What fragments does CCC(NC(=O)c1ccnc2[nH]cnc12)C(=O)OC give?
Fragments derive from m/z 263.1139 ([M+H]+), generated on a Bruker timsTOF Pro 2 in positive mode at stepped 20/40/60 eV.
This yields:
91.0299:10 118.0404:78 145.0511:23 146.0350:55 164.0459:4 175.0980:4 185.0826:27 203.0931:100 217.1086:2 263.1143:36
Ion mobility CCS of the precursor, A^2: 161.9
